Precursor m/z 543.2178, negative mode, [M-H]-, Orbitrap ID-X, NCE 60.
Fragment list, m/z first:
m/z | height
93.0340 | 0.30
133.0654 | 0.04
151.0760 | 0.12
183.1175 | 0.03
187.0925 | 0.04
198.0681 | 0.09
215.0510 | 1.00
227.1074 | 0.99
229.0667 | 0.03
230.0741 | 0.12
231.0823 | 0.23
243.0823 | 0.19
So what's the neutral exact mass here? 544.2261
Elemental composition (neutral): C33H33FO6
Top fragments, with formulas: 243.0823 C15H12FO2-; 231.0823 C14H12FO2-; 227.1074 C15H15O2-; 215.0510 C13H8FO2-; 93.0340 C6H5O-
Functional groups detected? carboxylic acid; phenol; benzene ring; aryl fluoride
Structure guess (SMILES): CCCc1c(OCCCOc2cc(O)c(-c3ccc(F)cc3)cc2CC)cccc1Oc1ccccc1C(=O)O
Assigned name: Etalocib
